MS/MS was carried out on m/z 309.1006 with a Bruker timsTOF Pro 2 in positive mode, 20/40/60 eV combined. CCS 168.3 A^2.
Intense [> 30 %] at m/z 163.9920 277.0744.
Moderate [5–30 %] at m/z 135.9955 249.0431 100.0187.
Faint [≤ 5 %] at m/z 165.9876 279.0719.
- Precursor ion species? [M+H]+
- Formula: C15H17ClN2O3
- Enter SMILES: COCCC1COCCN1C(=O)c1cc(C#N)ccc1Cl
